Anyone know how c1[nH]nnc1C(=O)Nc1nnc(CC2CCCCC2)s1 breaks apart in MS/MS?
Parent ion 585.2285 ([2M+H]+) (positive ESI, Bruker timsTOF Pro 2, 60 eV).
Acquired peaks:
293.119	100	C12H17N6OS+
123.106	22
114.012	17	C3H4N3S+
265.110	14
124.111	12
142.006	11	C4H4N3OS+
183.096	8	C9H15N2S+
211.039	7	C6H7N6OS+
181.080	6	C9H13N2S+
74.007	5
